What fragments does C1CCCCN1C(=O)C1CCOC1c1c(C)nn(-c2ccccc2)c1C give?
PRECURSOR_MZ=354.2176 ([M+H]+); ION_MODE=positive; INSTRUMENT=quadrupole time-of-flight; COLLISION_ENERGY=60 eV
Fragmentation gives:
{"m_z": [69.0702, 77.0386, 84.0811, 112.0760, 117.0575, 118.0652, 130.0652, 132.0806, 133.0769, 143.0737, 144.0813, 170.0931, 171.0914, 173.1077, 185.1077, 197.1077, 199.1232, 201.1025, 211.1233],
 "h": [100, 23, 35, 95, 49, 39, 27, 17, 13, 17, 44, 25, 20, 84, 75, 20, 39, 51, 34],
 "ion": ["C5H9+", "C6H5+", "C5H10N+", "C6H10NO+", "C8H7N+", "C8H8N+", "", "C9H10N+", "C8H9N2+", "", "", "", "C11H11N2+", "C11H13N2+", "C12H13N2+", "C13H13N2+", "C13H15N2+", "C12H13N2O+", "C14H15N2+"]}
CCS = 189.7
